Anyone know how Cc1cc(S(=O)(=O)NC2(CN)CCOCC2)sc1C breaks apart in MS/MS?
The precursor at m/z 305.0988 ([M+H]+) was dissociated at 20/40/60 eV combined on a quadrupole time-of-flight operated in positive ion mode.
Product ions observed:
77.0392|6 79.0552|9 84.0816|3 96.0813|5 97.0656|86 114.0919|100 305.0999|7
CCS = 172.3
